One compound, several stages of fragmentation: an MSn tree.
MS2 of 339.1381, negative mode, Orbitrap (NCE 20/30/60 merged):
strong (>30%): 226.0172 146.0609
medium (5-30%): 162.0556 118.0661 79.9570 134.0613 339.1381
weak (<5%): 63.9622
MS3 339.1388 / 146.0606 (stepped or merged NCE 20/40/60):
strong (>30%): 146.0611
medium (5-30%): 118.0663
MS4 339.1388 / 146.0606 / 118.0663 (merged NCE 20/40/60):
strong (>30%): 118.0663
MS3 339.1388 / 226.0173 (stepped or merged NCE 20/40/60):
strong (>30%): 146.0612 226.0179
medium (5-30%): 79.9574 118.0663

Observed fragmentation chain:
C16H23N2O4S-, minus C7H15NO3S gives C9H8NO-, minus CO gives C8H8N-
C16H23N2O4S-, minus C7H15N gives C9H8NO4S-
Which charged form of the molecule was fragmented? [M-H]-. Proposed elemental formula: C16H24N2O4S. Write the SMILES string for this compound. C1CCCC(N(C)S(=O)(=O)Nc2cccc(CCC(=O)O)c2)C1. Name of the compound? 3-(3-{[cyclohexyl(methyl)sulfamoyl]amino}phenyl)propanoic acid.
